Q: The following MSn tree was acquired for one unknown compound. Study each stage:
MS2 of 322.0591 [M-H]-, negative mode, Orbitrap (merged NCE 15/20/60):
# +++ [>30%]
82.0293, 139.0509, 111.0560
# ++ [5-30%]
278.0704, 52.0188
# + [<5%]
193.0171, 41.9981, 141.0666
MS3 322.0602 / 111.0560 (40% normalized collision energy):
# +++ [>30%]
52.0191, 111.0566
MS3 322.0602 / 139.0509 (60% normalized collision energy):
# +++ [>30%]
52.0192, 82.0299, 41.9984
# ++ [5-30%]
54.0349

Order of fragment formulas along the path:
C14H13ClN3O4-, minus C9H6ClNO3 gives C5H7N2O-
C14H13ClN3O4-, minus C8H6ClNO2 gives C6H7N2O2-
Identify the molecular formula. C14H14ClN3O4. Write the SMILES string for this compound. CN1N=C(C(=O)NC(C(=O)O)c2ccc(Cl)cc2)CCC1=O.
